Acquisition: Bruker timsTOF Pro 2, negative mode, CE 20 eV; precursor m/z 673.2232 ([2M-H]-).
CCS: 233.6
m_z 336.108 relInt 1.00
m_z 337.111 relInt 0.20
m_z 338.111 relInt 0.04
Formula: C15H14F3N5O
Precursor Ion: C30H27F6N10O2-
